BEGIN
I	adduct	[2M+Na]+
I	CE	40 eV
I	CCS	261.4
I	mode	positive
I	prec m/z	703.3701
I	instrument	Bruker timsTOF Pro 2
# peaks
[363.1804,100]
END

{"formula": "C19H24N4O2", "precursor_ion": "C38H48N8NaO4+"}
